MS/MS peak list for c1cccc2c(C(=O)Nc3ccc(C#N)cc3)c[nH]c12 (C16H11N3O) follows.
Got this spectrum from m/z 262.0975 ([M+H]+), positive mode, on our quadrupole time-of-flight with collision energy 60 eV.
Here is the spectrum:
strong (>30%): 116.050 89.039 144.045
medium (5-30%): 91.055 90.034
weak (<5%): 118.065 102.034
